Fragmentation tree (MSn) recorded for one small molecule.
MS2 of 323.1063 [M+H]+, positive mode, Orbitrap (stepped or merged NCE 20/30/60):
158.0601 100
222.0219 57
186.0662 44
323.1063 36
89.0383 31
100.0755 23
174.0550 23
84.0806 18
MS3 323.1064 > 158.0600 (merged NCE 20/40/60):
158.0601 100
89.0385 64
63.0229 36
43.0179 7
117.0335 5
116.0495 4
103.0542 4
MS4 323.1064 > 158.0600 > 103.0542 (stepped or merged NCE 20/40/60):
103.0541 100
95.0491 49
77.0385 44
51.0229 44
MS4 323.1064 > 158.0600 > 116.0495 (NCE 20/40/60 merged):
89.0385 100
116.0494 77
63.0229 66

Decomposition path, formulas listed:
C15H19N2O4S+ -(C5H11NO3S)-> C10H8NO+ -(C2HNO)-> C8H7+
C15H19N2O4S+ -(C5H11NO3S)-> C10H8NO+ -(C2H2O)-> C8H6N+
formula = C15H18N2O4S
smiles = Cc1nc(-c2ccc(S(=O)(=O)N3CCC(CO)C3)cc2)co1
